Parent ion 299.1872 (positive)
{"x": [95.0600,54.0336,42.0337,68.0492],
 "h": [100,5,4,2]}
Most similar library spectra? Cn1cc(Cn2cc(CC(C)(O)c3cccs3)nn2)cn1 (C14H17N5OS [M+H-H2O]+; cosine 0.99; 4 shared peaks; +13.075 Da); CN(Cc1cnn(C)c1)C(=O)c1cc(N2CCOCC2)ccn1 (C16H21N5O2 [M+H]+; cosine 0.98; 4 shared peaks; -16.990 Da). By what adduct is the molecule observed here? [M+H]+. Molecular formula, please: C17H22N4O. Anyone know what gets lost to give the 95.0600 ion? C12H16N2O. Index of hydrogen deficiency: 9. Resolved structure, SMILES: Cn1cc(CN2CCCNC(=O)C2Cc2ccccc2)cn1. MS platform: Orbitrap ID-X. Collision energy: NCE 60.
